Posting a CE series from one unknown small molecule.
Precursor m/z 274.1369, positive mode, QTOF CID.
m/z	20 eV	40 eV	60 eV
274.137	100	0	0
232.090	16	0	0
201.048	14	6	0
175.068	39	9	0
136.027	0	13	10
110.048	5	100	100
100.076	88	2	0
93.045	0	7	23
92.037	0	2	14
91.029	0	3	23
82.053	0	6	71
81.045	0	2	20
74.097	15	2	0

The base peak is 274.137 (C12H18F2N3O2+) when the collision energy is low and 110.048 (C5H6N2O+) when it is high.
ADDUCT: [M+H]+
FORMULA: C12H17F2N3O2
SMILES: CC(C)N(C)C(=O)Nc1cccnc1OCC(F)F
